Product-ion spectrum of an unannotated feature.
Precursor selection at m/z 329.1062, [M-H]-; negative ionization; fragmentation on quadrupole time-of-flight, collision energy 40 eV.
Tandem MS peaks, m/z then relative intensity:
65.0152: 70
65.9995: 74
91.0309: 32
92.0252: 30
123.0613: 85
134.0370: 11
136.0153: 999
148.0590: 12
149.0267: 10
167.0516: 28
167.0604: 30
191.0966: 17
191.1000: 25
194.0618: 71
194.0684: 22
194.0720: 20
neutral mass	330.1128
formula	C16H15FN4O3
smiles	Cc1cc(C(=O)NCCn2cc(C#N)c(=O)[nH]c2=O)cc(C)c1F
